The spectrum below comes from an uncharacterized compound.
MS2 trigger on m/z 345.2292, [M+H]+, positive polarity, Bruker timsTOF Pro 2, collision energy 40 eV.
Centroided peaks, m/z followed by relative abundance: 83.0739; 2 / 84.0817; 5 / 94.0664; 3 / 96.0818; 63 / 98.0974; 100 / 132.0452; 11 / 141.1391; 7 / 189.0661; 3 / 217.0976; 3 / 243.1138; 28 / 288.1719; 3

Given [M+H]+, one obtains M = 345.2292 - 1.0073 = 344.2219 Da.
Formula: C19H28N4O2, +2.0 ppm, RDBE 8 (one of 24 candidates at 10 ppm).
Annotated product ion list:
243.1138 C14H15N2O2+, loss of C5H14N2
189.0661 C10H9N2O2+, loss of C9H20N2
141.1391 C8H17N2+, loss of C11H12N2O2
132.0452 C8H6NO+, loss of C11H23N3O
98.0974 C6H12N+, loss of C13H17N3O2
96.0818 C6H10N+, loss of C13H19N3O2
94.0664 C6H8N+, loss of C13H21N3O2
84.0817 C5H10N+, loss of C14H19N3O2
Final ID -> CN(C)CC1CCN(CC(=O)Nc2ccccc2C(=O)NC2CC2)C1 | C19H28N4O2
